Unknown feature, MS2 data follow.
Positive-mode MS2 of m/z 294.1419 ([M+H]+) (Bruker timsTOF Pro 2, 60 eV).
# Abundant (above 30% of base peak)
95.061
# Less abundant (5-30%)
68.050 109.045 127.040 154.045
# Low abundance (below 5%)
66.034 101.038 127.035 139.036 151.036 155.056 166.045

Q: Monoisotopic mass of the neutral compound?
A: 293.1340
Q: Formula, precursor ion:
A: C15H18F2N3O+
Q: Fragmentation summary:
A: 155.056 C8H7F2N+; 127.035 C7H5F2+; 109.045 C7H6F+; 68.050 C4H6N+; 66.034 C4H4N+
Q: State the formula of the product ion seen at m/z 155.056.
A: C8H7F2N+
Q: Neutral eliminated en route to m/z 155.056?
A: C7H11N2O
Q: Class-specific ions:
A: 109.045 = fluorobenzyl
Q: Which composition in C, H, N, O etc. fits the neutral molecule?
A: C15H17F2N3O
Q: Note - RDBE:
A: 8
Q: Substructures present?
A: tertiary amine; benzene ring; morpholine; pyrazole; aryl fluoride
Q: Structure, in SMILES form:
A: Cc1c[nH]nc1CN1CCOC(c2ccc(F)c(F)c2)C1
Q: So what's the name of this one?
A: 2-(3,4-difluorophenyl)-4-[(4-methyl-1H-pyrazol-3-yl)methyl]morpholine
